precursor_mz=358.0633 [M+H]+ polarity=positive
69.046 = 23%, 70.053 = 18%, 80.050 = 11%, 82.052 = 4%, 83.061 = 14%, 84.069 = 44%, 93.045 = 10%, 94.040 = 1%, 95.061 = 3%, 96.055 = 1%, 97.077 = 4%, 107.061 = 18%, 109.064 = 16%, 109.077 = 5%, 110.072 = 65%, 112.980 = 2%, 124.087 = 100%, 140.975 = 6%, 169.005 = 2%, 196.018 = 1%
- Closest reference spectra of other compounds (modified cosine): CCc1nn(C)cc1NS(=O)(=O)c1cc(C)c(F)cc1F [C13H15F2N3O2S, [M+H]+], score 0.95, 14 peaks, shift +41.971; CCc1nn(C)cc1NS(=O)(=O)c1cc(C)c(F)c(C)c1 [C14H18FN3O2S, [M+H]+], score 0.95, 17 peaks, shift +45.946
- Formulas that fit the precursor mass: C14H16ClN3O4S (+2.9 ppm), C12H18ClF2N3OS2 (+3.5 ppm), C14H9FN7O2P (+5.8 ppm), C11H12ClN7O5 (-7.9 ppm); 131 CHNOPSFCl formulas within 10 ppm
- State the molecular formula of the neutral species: C14H16ClN3O4S
- Assigned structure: CCc1nn(C)cc1NS(=O)(=O)c1cc2c(cc1Cl)OCCO2
- MS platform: Bruker timsTOF Pro 2
- Collision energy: 60 eV
- CCS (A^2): 181.7
